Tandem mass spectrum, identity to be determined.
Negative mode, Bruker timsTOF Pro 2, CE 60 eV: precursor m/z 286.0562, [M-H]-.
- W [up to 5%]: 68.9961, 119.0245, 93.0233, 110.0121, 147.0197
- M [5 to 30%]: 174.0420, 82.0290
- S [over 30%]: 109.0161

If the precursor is [M-H]-, then M = 286.0562 + 1.0073 = 287.0635 Da.
Candidates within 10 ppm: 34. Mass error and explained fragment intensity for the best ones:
C10H8F3N5O2 +1.6 ppm, 100%
C10H16F3NOS2 +3.3 ppm, 98%
C8H13F3N3O3P -4.1 ppm, 99%
Coverage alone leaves C10H8F3N5O2 and C8H13F3N3O3P tied. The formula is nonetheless C10H8F3N5O2 (+1.6 ppm, RDBE 8).
Explained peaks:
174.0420 C7H4N5O-, loss of C3H3F3O
109.0161 C3HN4O-, loss of C7H6F3NO
68.9961 CF3-, loss of C9H7N5O2
Likely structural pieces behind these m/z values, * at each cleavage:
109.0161 *C(=O)Nc1nnc[nH]1
68.9961 *C(F)(F)F
Best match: N-(4H-1,2,4-triazol-3-yl)-6-(2,2,2-trifluoroethoxy)pyridine-3-carboxamide (C10H8F3N5O2), SMILES O=C(Nc1nnc[nH]1)c1ccc(OCC(F)(F)F)nc1
